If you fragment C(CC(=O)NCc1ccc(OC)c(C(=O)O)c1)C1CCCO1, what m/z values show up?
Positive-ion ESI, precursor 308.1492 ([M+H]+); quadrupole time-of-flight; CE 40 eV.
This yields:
77.0390 (4, C6H5+), 81.0704 (2, C6H9+), 85.0289 (5, C4H5O2+), 105.0342 (9, C7H5O+), 127.0761 (7, C7H11O2+), 133.0293 (78, C8H5O2+), 149.0607 (3, C9H9O2+), 165.0554 (100, C9H9O3+)
CCS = 172.1
